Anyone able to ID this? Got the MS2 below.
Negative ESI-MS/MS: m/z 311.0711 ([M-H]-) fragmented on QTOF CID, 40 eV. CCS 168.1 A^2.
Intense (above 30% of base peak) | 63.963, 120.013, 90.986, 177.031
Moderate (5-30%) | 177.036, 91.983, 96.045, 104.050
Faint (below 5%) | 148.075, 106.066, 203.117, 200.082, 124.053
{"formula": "C13H16N2O5S", "groups": "carboxylic acid, amide, sulfonamide, benzene ring", "smiles": "O=C(CN1CCCS1(=O)=O)NCc1ccc(C(=O)O)cc1"}
